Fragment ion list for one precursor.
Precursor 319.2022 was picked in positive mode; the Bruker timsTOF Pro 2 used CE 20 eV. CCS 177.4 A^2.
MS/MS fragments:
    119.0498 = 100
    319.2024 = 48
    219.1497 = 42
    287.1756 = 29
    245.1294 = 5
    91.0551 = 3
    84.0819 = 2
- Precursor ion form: [M+H]+
- Calculate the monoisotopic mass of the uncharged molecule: 318.1943
- Deduce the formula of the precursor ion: C18H27N2O3+
- Fragment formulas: 287.1756 C17H23N2O2+, 219.1497 C13H19N2O+, 119.0498 C8H7O+
- Which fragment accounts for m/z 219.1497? C13H19N2O+
- Determine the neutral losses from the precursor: CH4O (methanol) to 287.1756
- Is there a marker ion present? 84.0819 = tetrahydropyridinium (piperidine type)
- State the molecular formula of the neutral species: C18H26N2O3
- Calculate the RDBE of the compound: 7
- What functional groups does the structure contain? amide, methoxy, benzene ring, piperidine
- Connectivity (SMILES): COC(C)CC(=O)N1CCC(NC(=O)c2ccccc2C)CC1
